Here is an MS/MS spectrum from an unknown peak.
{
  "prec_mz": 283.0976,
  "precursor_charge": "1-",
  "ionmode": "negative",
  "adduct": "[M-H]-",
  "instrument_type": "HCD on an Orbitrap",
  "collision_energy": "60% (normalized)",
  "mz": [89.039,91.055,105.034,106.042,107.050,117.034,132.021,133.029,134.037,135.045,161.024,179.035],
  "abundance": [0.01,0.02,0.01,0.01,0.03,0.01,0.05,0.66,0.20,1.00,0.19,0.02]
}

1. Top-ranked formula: C17H16O4
2. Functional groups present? ester; phenol; benzene ring
3. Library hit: Caffeic acid phenethyl ester
4. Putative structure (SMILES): O=C(C=Cc1ccc(O)c(O)c1)OCCc1ccccc1
